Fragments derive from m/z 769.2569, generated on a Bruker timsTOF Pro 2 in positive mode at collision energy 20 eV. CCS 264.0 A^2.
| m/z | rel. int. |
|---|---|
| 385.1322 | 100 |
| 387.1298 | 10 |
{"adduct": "[2M+H]+", "neutral_mass": "384.1241", "formula": "C21H21ClN2O3"}
